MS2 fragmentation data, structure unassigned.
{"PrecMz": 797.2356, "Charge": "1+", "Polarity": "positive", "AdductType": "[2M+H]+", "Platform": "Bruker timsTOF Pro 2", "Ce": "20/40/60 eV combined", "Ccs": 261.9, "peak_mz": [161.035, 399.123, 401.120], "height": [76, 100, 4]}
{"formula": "C20H19ClN4O3", "smiles": "O=C(c1ccc(Cl)cc1)N1CCCN(C(=O)c2ccc3[nH]c(=O)[nH]c3c2)CC1"}
